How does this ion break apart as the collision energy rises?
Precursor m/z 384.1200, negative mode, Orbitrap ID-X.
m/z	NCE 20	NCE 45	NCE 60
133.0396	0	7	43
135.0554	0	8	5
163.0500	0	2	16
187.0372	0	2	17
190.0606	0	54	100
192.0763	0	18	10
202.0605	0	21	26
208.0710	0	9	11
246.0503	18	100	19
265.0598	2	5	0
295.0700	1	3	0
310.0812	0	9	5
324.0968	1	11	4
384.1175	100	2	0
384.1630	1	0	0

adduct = [M-H]-
fragments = 324.0968 C17H14N3O4-, 246.0503 C11H8N3O4-, 208.0710 C9H10N3O3-, 202.0605 C10H8N3O2-, 192.0763 C9H10N3O2-, 190.0606 C9H8N3O2-, 163.0500 C8H7N2O2-, 133.0396 C7H5N2O-
formula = C19H19N3O6
smiles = COc1cccc(C2C3=C(COC3=O)Nc3c2c(=O)n(C)c(=O)n3C)c1OC
